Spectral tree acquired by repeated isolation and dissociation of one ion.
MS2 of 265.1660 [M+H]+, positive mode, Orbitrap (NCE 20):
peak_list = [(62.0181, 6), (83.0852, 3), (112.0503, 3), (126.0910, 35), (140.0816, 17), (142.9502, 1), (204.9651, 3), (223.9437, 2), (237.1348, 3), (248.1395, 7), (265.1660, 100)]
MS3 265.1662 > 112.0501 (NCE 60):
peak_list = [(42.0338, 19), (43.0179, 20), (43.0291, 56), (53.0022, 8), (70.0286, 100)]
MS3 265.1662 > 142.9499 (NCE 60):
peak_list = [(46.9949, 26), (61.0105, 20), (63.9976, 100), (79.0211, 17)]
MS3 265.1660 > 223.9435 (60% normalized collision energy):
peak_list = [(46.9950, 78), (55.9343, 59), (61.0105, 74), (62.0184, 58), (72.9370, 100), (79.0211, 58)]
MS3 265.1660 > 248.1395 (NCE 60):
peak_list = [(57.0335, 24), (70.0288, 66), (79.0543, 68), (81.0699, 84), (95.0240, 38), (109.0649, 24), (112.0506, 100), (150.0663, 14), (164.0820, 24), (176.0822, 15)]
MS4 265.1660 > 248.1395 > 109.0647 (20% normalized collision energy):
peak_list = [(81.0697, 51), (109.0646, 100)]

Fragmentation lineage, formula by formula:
C13H21N4O2+ -(C9H15NO)-> C4H6N3O+
C13H21N4O2+ -(H3N)-> C13H18N3O2+ -(C6H9N3O)-> C7H9O+
1. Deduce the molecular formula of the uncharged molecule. C13H20N4O2
2. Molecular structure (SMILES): CCOc1ccnc(NC2CCC(C(N)=O)CC2)n1
3. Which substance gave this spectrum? 4-[(4-ethoxypyrimidin-2-yl)amino]cyclohexane-1-carboxamide
